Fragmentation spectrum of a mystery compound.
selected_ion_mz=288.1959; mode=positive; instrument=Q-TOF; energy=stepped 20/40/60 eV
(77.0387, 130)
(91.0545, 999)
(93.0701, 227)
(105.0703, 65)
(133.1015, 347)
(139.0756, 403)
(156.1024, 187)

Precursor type [M+H]+; M(neutral) = 288.1959 - 1.0073 = 287.1886 Da.
Neutral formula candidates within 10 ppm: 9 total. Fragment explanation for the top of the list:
C18H25NO2 +0.3 ppm, 100%
C11H25N7S -2.1 ppm, 83%
C14H21N7 +9.7 ppm, 75%
Formula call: C18H25NO2 | +0.3 ppm | RDBE 7
Fragment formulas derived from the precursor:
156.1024 C8H14NO2+, loss of C10H12
139.0756 C8H11O2+, loss of C10H15N
133.1015 C10H13+, loss of C8H13NO2
93.0701 C7H9+, loss of C11H17NO2
91.0545 C7H7+, loss of C11H19NO2
This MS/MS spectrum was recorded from CCC(C)(NC(=O)C1CC12CCOCC2)c1ccccc1, which has the formula C18H25NO2.
